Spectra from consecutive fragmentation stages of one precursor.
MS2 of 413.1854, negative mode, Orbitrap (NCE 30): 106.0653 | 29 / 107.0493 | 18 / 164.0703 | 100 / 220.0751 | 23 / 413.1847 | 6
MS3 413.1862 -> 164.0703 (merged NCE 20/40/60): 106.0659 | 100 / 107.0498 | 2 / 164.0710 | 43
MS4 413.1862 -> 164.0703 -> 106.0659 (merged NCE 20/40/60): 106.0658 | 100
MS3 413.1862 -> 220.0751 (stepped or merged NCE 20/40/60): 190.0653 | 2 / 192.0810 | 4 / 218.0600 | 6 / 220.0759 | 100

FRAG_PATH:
C26H25N2O3- -(C11H15NO2)-> C15H10NO-
Adduct	[M-H]-
Formula	C26H26N2O3
Smiles	COc1ccc(C(CNC(=O)COc2ccccc2C)c2c[nH]c3ccccc23)cc1
